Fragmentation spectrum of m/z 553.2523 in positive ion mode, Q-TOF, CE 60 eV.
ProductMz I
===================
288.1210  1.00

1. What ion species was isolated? [2M+Na]+
2. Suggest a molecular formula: C14H19NO4
3. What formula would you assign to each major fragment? 288.1210 C14H19NNaO4+
